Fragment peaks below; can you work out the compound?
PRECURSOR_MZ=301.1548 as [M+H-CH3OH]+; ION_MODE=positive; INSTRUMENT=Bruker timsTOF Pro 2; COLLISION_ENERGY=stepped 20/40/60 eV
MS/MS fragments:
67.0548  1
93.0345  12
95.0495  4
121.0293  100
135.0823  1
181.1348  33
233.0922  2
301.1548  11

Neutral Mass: 332.1736
Precursor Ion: C17H21N2O3+
Formula: C18H24N2O4
Smiles: COC(C)(C(=O)N1CCN(C(=O)c2ccc(O)cc2)CC1)C1CC1
